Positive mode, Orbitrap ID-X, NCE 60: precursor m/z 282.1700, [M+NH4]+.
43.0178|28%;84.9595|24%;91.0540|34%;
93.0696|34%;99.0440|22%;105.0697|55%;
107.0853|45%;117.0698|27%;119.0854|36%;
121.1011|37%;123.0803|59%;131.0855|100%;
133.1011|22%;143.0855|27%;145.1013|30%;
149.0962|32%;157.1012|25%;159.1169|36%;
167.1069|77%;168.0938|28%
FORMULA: C15H20O4
FRAGMENTS: 167.1069 C10H15O2+, 131.0855 C10H11+, 123.0803 C8H11O+
SMILES: C=C(C(=O)O)C1CC2(C)C(=O)CCC23OC1CC3C
NAME: Ambrosic acid
